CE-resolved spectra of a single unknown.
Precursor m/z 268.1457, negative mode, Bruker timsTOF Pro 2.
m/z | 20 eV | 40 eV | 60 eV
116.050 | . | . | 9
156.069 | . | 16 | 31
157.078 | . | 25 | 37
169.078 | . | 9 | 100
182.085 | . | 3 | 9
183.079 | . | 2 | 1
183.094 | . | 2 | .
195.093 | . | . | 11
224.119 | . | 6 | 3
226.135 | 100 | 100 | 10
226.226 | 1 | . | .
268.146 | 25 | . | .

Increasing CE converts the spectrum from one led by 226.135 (C14H16N3-) to one led by 169.078 (C11H9N2-).
{"adduct": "[M-H]-", "fragments": "226.135 C14H16N3-; 195.093 C13H11N2-; 169.078 C11H9N2-; 157.078 C10H9N2-; 156.069 C10H8N2-", "formula": "C16H19N3O", "smiles": "CC(=O)N1CCCC(c2nc(-c3ccccc3)c[nH]2)C1"}
